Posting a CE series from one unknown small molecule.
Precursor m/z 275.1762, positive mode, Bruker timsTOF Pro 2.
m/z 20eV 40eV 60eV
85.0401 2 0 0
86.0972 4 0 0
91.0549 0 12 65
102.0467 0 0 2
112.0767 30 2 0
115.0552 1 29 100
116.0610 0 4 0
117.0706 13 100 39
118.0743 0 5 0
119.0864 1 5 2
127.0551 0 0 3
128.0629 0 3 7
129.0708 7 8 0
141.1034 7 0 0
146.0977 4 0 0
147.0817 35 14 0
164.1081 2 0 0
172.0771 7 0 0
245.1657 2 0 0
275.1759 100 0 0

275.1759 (C16H23N2O2+) rules the low-energy spectrum, and 115.0552 (C9H7+) rules the high-energy one.
The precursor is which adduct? [M+H]+. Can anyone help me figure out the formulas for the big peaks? 147.0817 C10H11O+; 117.0706 C9H9+; 115.0552 C9H7+; 112.0767 C6H10NO+; 91.0549 C7H7+. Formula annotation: C16H22N2O2. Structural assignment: CC1CN(C(=O)NCc2cccc3c2CCOC3)C1C.
